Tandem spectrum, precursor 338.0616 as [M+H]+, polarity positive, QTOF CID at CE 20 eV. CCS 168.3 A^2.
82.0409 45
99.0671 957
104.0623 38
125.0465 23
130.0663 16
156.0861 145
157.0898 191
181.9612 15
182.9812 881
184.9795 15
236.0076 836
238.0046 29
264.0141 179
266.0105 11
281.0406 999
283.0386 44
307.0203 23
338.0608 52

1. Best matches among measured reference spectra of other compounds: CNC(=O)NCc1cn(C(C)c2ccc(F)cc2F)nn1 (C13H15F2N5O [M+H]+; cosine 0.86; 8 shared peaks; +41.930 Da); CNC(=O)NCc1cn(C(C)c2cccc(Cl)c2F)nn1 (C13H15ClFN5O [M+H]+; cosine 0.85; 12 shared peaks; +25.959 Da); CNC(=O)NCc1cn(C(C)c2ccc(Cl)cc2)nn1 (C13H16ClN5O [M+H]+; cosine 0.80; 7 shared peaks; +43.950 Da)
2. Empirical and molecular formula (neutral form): C13H16BrN5O
3. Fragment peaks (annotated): 281.0406 C11H14BrN4+; 182.9812 C8H8Br+; 99.0671 C3H7N4+
4. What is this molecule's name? 1-({1-[(1S)-1-(2-bromophenyl)ethyl]-1H-1,2,3-triazol-4-yl}methyl)-3-methylurea
5. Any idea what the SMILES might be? c1c(CNC(=O)NC)nnn1C(C)c1ccccc1Br
